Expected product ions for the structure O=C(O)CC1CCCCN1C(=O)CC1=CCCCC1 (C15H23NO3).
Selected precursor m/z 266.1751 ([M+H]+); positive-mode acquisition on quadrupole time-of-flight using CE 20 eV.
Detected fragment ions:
144.1026 <1.00> = C7H14NO2+ | 266.1758 <0.55> = C15H24NO3+ | 206.1551 <0.22> = C13H20NO+ | 128.0712 <0.15> = C6H10NO2+ | 84.0812 <0.14> = C5H10N+ | 248.1658 <0.10> = C15H22NO2+ | 95.0863 <0.10> = C7H11+ | 126.0920 <0.02> = C7H12NO+
